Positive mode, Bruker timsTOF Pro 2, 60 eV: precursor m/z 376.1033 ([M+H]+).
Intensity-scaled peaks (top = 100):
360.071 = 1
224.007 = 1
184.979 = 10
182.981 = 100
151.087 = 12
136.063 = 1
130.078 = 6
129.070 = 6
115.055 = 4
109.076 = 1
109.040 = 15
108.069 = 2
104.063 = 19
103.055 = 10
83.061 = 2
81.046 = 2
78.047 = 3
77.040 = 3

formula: C18H22BrN3O
groups: amide, benzene ring, pyrazole, aryl bromide
smiles: CC(C)c1cc(C(=O)N2CCCc3c(Br)cccc3C2)n(C)n1
